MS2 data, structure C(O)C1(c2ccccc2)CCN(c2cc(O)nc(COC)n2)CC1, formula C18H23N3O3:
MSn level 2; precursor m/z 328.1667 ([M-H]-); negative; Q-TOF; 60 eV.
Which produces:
97.040 [6](C4H5N2O-)  109.040 [12](C5H5N2O-)  121.029 [6]  122.047 [11](C6H6N2O-)  123.043 [15]  134.035 [26](C6H4N3O-)  135.043 [4]  135.056 [7](C7H7N2O-)  136.051 [18](C6H6N3O-)  148.051 [21](C7H6N3O-)  150.066 [15](C7H8N3O-)  151.039 [20]  154.063 [8](C6H8N3O2-)  164.046 [27](C7H6N3O2-)  166.063 [100](C7H8N3O2-)  168.078 [19](C7H10N3O2-)  178.060 [7](C8H8N3O2-)  197.069 [5]  268.145 [16](C16H18N3O-)  298.158 [11]
Ion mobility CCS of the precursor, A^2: 188.6
